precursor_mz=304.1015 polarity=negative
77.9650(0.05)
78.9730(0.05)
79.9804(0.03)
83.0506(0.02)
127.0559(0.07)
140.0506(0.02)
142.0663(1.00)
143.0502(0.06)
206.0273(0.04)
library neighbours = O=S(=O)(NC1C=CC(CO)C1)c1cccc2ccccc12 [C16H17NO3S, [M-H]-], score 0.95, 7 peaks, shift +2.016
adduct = [M-H]-
candidate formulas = C16H19NO3S (+0.7 ppm), C10H22Cl2FN3O2 (+4.8 ppm), C15H22Cl2FN (-8.4 ppm); 38 CHNOPSFCl formulas within 10 ppm
formula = C16H19NO3S
fragments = 206.0273 C10H8NO2S-, 127.0559 C10H7-, 79.9804 H2NO2S-, 78.9730 HNO2S-, 77.9650 NO2S-
smiles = c1ccc2ccccc2c1S(=O)(=O)NCC1CCCC1O
instrument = Bruker timsTOF Pro 2
collision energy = 60 eV
ccs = 171.1
